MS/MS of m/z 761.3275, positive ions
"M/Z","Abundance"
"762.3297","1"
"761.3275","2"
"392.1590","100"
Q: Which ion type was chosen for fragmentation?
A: [2M+Na]+
Q: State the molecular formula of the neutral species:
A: C20H23N3O4
Q: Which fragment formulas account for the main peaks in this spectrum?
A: 392.1590 C20H23N3NaO4+
Q: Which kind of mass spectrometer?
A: Bruker timsTOF Pro 2
Q: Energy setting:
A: 20 eV
Q: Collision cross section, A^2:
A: 261.7
